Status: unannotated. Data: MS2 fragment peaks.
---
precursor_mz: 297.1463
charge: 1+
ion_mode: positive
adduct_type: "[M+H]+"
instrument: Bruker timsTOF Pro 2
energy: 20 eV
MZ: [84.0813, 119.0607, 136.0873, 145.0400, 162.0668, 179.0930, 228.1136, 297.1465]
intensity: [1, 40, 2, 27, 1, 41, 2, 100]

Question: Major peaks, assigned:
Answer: 179.0930 C8H11N4O+, 145.0400 C8H5N2O+, 119.0607 C7H7N2+
Question: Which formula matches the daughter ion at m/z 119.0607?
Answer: C7H7N2+
Question: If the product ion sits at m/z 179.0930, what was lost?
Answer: C7H6N2
Question: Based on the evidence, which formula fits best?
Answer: C15H16N6O
Question: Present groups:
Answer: amide, pyridine, piperidine, imidazole
Question: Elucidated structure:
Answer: O=C(c1cnc2ccccn12)N1CCCCC1c1nc[nH]n1
